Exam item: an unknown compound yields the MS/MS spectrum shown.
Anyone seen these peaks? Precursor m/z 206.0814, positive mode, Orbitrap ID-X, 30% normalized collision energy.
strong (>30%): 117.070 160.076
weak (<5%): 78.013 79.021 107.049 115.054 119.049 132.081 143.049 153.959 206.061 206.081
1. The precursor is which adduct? [M+H]+
2. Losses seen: CH2O2 (formic acid (or H2O + CO)) to 160.076
3. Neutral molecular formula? C11H11NO3
4. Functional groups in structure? carboxylic acid; lactam; benzene ring
5. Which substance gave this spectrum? 5-oxo-3-phenylpyrrolidine-3-carboxylic acid
6. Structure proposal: O=C1CC(C(=O)O)(c2ccccc2)CN1
